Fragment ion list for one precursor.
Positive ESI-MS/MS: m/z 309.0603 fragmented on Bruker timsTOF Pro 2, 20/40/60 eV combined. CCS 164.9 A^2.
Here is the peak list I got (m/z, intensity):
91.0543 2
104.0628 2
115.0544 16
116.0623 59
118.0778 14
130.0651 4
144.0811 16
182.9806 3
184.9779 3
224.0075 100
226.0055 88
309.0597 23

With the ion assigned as [M+H]+, the free molecule has mass 309.0603 - 1.0073 = 308.0530.
Elemental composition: C14H17BrN2O, +1.9 ppm, RDBE 7.
Subformula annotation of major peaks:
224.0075 C10H11BrN+, loss of C4H7NO
144.0811 C10H10N+, loss of C4H8BrNO
118.0778 C9H10+, loss of C5H8BrN2O
116.0623 C9H8+, loss of C5H10BrN2O
115.0544 C9H7+, loss of C5H11BrN2O
Fragment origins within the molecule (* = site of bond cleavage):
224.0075 *CN1CCc2c(Br)cccc2C1
144.0811 *CN1CCc2c(*)cccc2C1
Final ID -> O=C(CN1CCc2c(Br)cccc2C1)NC1CC1 | C14H17BrN2O
Exact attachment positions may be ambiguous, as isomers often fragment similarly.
